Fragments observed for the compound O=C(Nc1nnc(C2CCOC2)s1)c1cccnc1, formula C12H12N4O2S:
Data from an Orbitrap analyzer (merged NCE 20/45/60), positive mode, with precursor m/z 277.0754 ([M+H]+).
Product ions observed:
strong (>30%): 277.0754 [C12H13N4O2S+] 106.0286 [C6H4NO+] 80.0493 [C5H6N+]
medium (5-30%): 165.0118 [C7H5N2OS+] 96.0442 79.0414 [C5H5N+] 78.0336 [C5H4N+]
weak (<5%): 121.0395 [C6H5N2O+]
